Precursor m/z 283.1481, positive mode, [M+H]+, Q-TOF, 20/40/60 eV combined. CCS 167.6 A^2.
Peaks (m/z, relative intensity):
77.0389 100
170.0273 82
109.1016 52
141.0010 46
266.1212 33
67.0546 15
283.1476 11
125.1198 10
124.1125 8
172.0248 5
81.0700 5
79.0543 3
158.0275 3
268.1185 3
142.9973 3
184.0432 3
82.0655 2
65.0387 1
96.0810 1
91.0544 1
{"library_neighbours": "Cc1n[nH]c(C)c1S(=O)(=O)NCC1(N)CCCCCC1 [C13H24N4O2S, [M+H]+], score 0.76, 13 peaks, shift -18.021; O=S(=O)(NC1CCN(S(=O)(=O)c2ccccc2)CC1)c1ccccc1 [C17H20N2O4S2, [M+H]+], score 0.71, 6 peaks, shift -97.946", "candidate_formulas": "C12H16F2N6 (+1.3 ppm), C14H22N2O2S (+2.2 ppm), C11H26N2O2S2 (-9.7 ppm); 21 CHNOPSFCl formulas within 10 ppm", "formula": "C14H22N2O2S", "fragments": "266.1212 C14H20NO2S+, 170.0273 C7H8NO2S+, 141.0010 C6H5O2S+, 125.1198 C8H15N+, 124.1125 C8H14N+, 109.1016 C8H13+, 77.0389 C6H5+, 67.0546 C5H7+", "smiles": "NC1(CNS(=O)(=O)c2ccccc2)CCCCCC1"}
